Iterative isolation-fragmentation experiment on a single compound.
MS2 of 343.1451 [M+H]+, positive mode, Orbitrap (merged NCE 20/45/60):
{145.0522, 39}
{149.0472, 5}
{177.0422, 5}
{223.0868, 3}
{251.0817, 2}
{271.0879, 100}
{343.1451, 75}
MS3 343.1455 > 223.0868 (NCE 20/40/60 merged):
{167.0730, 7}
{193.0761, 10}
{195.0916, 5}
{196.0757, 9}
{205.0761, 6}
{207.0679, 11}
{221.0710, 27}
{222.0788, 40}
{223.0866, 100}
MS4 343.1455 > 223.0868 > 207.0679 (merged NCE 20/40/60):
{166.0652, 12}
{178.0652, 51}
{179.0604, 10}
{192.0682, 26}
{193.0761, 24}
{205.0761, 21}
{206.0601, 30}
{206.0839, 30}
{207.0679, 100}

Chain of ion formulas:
C19H20FN2O3+ -(C5H9FO2)-> C14H11N2O+ -(H2N)-> C14H9NO+
formula: C19H19FN2O3
smiles: CC(C)(O)COc1ccc2c(Oc3ccc(N)cc3F)ccnc2c1
